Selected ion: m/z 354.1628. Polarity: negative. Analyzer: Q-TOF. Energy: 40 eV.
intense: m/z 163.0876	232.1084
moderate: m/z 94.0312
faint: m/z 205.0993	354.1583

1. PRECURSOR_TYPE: [M-H]-
2. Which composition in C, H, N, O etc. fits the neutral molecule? C20H22FN3O2
3. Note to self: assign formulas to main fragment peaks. 232.1084 C12H14N3O2-; 205.0993 C11H13N2O2-; 163.0876 C9H11N2O-
4. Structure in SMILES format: O=C(NC1CC(c2ccccc2F)C1)c1ccc(N2CCOCC2)nc1
